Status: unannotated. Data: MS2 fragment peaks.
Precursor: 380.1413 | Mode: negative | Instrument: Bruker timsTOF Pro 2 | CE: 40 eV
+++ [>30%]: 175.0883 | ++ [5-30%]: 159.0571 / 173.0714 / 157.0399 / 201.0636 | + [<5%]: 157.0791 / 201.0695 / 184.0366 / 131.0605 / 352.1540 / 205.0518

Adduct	[M-H]-
Formula	C24H19N3O2
Groups	amide, nitrile, benzene ring
Smiles	CC(=O)N1CCc2cc(NC(=O)c3ccccc3-c3ccccc3C#N)ccc21
